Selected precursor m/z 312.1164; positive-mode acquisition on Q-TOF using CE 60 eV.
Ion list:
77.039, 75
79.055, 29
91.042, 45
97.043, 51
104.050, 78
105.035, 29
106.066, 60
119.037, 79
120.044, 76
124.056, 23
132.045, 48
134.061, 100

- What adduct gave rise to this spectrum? [M+H]+
- Identify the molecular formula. C14H15F2N3O3
- Annotation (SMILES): c1ccc(OC(F)F)c(NC(=O)COc2cnn(CC)c2)c1
